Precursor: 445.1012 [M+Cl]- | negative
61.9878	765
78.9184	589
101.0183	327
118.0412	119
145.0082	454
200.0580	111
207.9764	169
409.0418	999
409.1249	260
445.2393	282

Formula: C19H21ClF2N4O2
Fragments: 409.1249 C19H20ClF2N4O2-
Smiles: CC(C)Cn1ncc(C(=O)NC2CCN(c3ccc(Cl)cc3)C2=O)c1C(F)F
Instrument: Orbitrap ID-X, MSn scans merged into one pseudo-MS2
Collision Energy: stepped or merged NCE 15/20/40/60
